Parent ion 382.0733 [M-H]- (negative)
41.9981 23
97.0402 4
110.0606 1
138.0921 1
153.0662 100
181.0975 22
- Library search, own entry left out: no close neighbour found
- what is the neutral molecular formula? C17H19Cl2N3O3
- Precursor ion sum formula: C17H18Cl2N3O3-
- Which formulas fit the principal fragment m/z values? 181.0975 C9H13N2O2-, 153.0662 C7H9N2O2-, 97.0402 C4H5N2O-, 41.9981 CNO-
- Compute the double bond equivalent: 9
- Structure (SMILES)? CC(C(=O)NCc1ccc(Cl)cc1Cl)N1C(=O)NC2(CCCC2)C1=O
- Name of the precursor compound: N-[(2,4-dichlorophenyl)methyl]-2-{2,4-dioxo-1,3-diazaspiro[4.4]nonan-3-yl}propanamide
- MS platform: Orbitrap ID-X
- Which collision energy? NCE 45
